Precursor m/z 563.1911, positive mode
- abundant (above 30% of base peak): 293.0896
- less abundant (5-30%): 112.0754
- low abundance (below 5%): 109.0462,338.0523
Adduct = [2M+Na]+
Formula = C15H14N2O3
Rdbe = 10
Smiles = C1COc2ccccc2N1C(=O)c1coc(C2CC2)n1
Instrument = Bruker timsTOF Pro 2
Collision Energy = 60 eV
Ccs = 237.6
